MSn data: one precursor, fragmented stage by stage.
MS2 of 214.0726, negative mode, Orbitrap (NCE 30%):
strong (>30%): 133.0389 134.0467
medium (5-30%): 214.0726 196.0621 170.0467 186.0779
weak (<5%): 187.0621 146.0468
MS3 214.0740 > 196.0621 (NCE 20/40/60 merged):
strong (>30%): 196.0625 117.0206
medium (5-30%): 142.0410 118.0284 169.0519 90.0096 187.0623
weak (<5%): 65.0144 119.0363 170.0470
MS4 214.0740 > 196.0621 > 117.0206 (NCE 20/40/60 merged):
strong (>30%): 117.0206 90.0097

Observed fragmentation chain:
C10H8N5O- -(H2O)-> C10H6N5- -(C5H5N)-> C5HN4-
Adduct: [M-H]-
Formula: C10H9N5O
Smiles: c1coc(CNc2ncnc3nc[nH]c23)c1
Name: kinetin
